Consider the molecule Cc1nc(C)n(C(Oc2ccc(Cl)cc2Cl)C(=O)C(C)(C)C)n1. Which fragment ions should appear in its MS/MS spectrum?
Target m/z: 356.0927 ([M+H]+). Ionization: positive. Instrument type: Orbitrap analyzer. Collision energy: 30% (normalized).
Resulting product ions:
57.0696 -- 0.23 (C4H9+), 69.0694 -- 0.81 (C5H9+), 98.0707 -- 0.05 (C4H8N3+), 110.0708 -- 0.05 (C5H8N3+), 111.0787 -- 0.63 (C5H9N3+), 138.0658 -- 0.31 (C6H8N3O+), 153.0895 -- 0.04, 160.9554 -- 0.09 (C6H3Cl2O+), 162.9709 -- 0.05 (C6H5Cl2O+), 174.9709 -- 0.15 (C7H5Cl2O+), 188.9865 -- 0.05, 195.1363 -- 0.18 (C10H17N3O+), 229.0289 -- 0.09, 231.0338 -- 1.00 (C11H13Cl2O+), 356.0931 -- 0.26 (C16H20Cl2N3O2+)
